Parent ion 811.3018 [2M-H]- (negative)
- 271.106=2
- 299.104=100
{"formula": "C23H22N2O5", "fragments": "299.104 C16H15N2O4-", "smiles": "CC1Oc2ccccc2N(CC(=O)N(Cc2ccc(O)cc2)Cc2ccco2)C1=O", "instrument": "Bruker timsTOF Pro 2", "collision_energy": "40 eV", "ccs": "278.9"}
